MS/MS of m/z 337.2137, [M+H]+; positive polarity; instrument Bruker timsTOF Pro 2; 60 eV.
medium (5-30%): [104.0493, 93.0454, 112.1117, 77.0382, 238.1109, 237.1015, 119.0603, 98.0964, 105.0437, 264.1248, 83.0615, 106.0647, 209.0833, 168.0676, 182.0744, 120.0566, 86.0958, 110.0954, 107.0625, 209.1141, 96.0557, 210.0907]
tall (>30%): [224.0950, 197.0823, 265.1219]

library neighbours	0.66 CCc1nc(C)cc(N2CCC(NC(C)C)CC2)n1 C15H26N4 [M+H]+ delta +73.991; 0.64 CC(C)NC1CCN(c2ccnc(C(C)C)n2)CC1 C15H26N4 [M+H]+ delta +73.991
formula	C19H24N6
fragments	238.1109 C13H12N5+; 224.0950 C12H10N5+; 197.0823 C11H9N4+; 112.1117 C7H14N+; 77.0382 C6H5+
diagnostic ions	77.0382 = phenyl
smiles	CCN(CC)C1CCN(c2ccc3nnc(-c4ccccc4)n3n2)C1
